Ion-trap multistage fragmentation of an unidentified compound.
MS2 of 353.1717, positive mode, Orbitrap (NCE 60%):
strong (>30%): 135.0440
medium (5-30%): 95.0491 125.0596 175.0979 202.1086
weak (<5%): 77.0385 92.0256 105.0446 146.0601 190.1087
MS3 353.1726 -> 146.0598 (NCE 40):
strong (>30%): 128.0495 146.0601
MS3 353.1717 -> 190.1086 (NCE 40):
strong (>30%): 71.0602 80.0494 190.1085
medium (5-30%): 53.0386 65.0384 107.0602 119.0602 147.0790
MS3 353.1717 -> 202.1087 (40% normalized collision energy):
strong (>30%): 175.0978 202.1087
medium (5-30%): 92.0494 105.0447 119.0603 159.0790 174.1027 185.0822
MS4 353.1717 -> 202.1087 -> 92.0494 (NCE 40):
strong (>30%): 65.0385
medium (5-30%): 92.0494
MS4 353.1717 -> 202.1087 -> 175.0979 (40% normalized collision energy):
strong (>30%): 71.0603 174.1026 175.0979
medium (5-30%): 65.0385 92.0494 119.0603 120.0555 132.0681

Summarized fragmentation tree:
C18H21N6O2+ -(C9H13N5O)-> C9H8NO+
C18H21N6O2+ -(C9H9NO2)-> C9H12N5+
C18H21N6O2+ -(C8H9NO2)-> C10H12N5+ -(C4H6N4)-> C6H6N+
C18H21N6O2+ -(C8H9NO2)-> C10H12N5+ -(CHN)-> C9H11N4+
{"adduct": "[M+H]+", "formula": "C18H20N6O2", "smiles": "CCc1nc(C2CN(C(=O)c3ccc(OC)cc3)Cc3cn[nH]c32)n[nH]1"}
